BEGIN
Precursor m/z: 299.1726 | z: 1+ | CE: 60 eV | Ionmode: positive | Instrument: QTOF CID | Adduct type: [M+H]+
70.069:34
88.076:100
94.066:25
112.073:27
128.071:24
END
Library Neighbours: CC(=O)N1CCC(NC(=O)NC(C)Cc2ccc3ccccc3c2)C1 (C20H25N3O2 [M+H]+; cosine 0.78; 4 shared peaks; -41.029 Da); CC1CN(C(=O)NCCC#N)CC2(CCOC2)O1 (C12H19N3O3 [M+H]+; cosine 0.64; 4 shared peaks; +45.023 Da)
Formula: C13H22N4O4
Fragments: 128.071 C6H10NO2+, 94.066 C6H8N+, 88.076 C4H10NO+
Smiles: CC1NC(=O)CCC1NC(=O)NCC(=O)N1CCOCC1
